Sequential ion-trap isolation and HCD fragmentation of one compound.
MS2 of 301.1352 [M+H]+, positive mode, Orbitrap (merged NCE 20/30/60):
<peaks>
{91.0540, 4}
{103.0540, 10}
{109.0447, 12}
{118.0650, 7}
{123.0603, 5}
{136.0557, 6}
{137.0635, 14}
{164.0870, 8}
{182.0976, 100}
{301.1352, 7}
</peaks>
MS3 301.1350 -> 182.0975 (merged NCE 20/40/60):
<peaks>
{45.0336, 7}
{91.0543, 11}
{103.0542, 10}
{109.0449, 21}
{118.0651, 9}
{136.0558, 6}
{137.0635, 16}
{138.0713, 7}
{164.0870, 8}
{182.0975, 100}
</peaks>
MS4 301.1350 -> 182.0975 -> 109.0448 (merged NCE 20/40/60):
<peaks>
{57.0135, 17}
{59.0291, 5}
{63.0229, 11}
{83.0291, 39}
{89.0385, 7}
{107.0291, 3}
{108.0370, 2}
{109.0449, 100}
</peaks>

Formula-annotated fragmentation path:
C17H18FN2O2+ -(C7H5NO)-> C10H13FNO+ -(C3H7NO)-> C7H6F+
{"formula": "C17H17FN2O2", "smiles": "c1cc(C2CN(C(=O)Nc3ccccc3)CCO2)ccc1F"}
